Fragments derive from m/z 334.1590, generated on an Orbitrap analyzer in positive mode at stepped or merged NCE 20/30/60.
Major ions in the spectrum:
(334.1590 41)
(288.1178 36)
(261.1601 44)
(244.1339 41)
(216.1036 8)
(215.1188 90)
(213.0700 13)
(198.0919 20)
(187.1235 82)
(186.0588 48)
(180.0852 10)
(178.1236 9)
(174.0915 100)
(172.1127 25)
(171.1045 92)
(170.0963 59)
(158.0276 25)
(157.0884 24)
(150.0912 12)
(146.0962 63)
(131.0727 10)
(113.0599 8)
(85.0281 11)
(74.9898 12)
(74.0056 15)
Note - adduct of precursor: [M+H]+
Neutral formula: C17H23N3O2S
Ring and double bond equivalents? 8
Elucidated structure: CCOC(=O)C1=C(C)NC(SC)=NC1c1ccc(N(C)C)cc1
